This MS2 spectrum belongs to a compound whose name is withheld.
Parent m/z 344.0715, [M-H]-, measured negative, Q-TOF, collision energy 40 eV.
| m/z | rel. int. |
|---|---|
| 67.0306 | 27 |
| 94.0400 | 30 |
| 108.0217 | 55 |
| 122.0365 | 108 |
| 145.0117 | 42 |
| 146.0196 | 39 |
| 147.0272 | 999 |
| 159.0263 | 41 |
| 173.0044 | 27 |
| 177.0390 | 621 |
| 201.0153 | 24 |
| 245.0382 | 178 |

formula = C16H15N3O4S
smiles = COCc1c(C(=O)Nc2ccn(CC(=O)O)n2)sc2ccccc12
